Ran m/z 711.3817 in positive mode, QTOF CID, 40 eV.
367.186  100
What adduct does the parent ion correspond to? [2M+Na]+. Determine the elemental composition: C17H24N6O2. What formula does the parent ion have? C34H48N12NaO4+. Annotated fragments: 367.186 C17H24N6NaO2+.
